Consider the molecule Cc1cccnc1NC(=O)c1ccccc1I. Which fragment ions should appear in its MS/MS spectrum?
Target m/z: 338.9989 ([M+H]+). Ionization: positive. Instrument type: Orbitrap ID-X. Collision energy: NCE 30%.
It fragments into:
ProductMz  rel_int %
110.060  35
211.087  2
230.930  100
320.989  60
338.999  30
